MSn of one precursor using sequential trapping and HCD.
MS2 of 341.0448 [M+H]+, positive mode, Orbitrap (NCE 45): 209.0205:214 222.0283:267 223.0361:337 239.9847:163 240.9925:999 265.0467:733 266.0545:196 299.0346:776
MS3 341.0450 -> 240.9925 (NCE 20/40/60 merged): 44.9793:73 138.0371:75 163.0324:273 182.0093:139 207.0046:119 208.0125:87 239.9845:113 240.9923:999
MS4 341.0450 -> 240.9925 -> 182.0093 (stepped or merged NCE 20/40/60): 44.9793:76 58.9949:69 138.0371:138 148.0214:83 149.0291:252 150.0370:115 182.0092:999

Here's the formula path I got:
C14H17N2O2S3+ -(C5H8O2)-> C9H9N2S3+ -(CHNS)-> C8H8NS2+
Formula: C14H16N2O2S3
Smiles: CC(=O)CSc1nc(SCC(C)=O)c2c(C)c(C)sc2n1
